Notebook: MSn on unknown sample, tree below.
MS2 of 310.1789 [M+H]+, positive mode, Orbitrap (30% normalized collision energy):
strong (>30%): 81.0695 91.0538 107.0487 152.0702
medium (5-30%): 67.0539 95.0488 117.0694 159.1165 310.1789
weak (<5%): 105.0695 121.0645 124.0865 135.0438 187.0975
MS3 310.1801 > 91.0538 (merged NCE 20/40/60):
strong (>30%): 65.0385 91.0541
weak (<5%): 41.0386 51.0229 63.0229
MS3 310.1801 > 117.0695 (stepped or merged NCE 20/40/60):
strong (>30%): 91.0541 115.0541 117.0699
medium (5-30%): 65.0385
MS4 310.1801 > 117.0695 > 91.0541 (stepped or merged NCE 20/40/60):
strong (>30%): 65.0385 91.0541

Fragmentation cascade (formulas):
C20H24NO2+ -(C13H17NO2)-> C7H7+
C20H24NO2+ -(C11H15NO2)-> C9H9+ -(C2H2)-> C7H7+
- Neutral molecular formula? C20H23NO2
- 2D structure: O=C(COc1ccccc1)NCC1(c2ccccc2)CCCC1
- So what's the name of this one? 2-phenoxy-N-[(1-phenylcyclopentyl)methyl]acetamide
